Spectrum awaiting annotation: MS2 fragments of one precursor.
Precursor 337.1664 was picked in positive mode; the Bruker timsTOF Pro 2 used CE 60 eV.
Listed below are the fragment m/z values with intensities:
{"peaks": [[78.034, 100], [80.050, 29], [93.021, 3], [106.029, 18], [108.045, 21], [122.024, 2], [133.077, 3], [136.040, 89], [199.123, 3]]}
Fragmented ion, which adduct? [M+H]+
Best-matching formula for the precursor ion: C19H21N4O2+
Which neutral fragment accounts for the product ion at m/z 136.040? C12H15N3
What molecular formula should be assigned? C19H20N4O2
Structural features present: amide, methoxy, benzene ring, pyridine, piperidine, imidazole
What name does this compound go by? 2-[1-(2-methoxypyridine-3-carbonyl)piperidin-4-yl]-1H-1,3-benzodiazole
Which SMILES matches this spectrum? COc1ncccc1C(=O)N1CCC(c2nc3ccccc3[nH]2)CC1
